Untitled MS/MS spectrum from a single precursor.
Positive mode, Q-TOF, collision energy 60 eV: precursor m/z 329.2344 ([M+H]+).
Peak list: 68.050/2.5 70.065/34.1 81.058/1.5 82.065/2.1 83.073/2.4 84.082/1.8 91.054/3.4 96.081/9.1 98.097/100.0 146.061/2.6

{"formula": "C19H28N4O", "smiles": "COc1ccc(CN2CCN(C3CCCN(C)C3)CC2)cc1C#N"}
